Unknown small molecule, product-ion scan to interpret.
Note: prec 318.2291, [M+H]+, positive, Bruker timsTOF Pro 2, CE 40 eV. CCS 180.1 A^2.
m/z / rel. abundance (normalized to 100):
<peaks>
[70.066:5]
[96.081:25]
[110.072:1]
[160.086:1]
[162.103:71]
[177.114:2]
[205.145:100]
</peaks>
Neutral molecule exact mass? 317.2216. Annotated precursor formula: C17H28N5O+. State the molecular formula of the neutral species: C17H27N5O. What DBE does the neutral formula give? 7. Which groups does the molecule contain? amide, tertiary amine, piperidine. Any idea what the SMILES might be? CCN(C(=O)CN1CCC(c2n[nH]c(C3CC3)n2)CC1)C1CC1.
